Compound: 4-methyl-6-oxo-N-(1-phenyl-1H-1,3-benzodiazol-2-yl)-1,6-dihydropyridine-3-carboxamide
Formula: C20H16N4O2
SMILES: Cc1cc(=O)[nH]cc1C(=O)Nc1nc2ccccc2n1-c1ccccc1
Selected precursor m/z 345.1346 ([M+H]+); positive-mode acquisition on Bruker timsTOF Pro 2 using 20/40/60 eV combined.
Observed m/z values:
strong (>30%): 210.103 [C13H12N3+] 136.040 [C7H6NO2+]
medium (5-30%): 345.135 [C20H17N4O2+]
weak (<5%): 328.108 [C20H14N3O2+] 108.045 [C6H6NO+] 80.050 [C5H6N+]
